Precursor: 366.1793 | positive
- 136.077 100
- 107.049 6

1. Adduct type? [M+Na]+
2. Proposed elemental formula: C19H25N3O3
3. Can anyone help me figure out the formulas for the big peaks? 136.077 C8H10NO+; 107.049 C7H7O+
4. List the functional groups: amide, methoxy, benzene ring
5. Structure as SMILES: COc1ccccc1C(NC(=O)CC1CCCCC1)c1noc(C)n1
6. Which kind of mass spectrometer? Bruker timsTOF Pro 2
7. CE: 40 eV
8. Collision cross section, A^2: 192.7
